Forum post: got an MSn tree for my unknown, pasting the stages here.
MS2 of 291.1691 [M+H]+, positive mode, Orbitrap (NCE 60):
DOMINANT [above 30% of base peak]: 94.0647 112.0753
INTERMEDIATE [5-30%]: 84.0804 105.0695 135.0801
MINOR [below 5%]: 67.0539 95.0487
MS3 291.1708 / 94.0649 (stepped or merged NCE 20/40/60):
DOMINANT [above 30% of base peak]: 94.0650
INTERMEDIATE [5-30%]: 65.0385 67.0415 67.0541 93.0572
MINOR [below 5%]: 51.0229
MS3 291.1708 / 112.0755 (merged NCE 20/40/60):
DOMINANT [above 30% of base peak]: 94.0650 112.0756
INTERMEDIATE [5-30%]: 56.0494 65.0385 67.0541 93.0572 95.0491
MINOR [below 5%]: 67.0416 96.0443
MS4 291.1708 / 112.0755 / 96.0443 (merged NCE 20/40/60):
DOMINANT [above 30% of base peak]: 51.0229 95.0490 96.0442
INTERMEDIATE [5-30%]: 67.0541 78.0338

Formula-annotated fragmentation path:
C16H23N2O3+, minus C10H15NO3 gives C6H8N+
C16H23N2O3+, minus C10H13NO2 gives C6H10NO+, minus CH4 gives C5H6NO+
1. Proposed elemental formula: C16H22N2O3
2. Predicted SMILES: COc1cccc(CCNC(=O)C2CC3OCCC3N2)c1
